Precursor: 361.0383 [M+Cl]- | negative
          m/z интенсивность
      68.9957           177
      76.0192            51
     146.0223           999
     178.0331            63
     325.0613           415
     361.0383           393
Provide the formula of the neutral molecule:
C15H13F3N2OS
Write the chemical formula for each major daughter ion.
325.0613 C15H12F3N2OS-, 178.0331 C9H8NOS-, 146.0223 C6H3F3N-, 76.0192 C5H2N-, 68.9957 CF3-
Translate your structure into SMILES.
C(F)(F)(F)c1ccc(C(=O)NCC2(c3ccsc3)CC2)cn1
Instrument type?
Orbitrap ID-X, MSn scans merged into one pseudo-MS2
Energy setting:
NCE 15/20/40/60 merged
